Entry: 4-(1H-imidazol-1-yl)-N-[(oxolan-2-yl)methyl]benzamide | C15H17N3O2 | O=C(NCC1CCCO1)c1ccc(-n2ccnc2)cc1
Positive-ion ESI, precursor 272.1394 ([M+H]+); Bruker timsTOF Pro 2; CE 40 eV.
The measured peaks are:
116.050 ... 4 C8H6N+
118.065 ... 3 C8H8N+
143.061 ... 9 C9H7N2+
144.069 ... 100 C9H8N2+
158.085 ... 3
171.056 ... 17 C10H7N2O+
188.083 ... 14 C10H10N3O+
200.083 ... 3 C11H10N3O+
212.083 ... 2 C12H10N3O+
242.129 ... 2 C14H16N3O+
272.140 ... 65 C15H18N3O2+
